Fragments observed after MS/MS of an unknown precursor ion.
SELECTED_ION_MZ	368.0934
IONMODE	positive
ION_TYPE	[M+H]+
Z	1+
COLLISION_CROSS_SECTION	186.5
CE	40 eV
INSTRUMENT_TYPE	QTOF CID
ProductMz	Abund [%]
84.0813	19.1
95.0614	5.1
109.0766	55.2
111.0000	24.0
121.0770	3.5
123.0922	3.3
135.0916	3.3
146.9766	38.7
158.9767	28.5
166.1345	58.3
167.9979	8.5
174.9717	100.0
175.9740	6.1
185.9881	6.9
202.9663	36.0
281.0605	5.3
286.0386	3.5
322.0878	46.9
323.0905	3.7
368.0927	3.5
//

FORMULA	C17H19Cl2N3O2
SMILES	Cn1nccc1C1CCN(C(C(=O)O)c2cccc(Cl)c2Cl)CC1
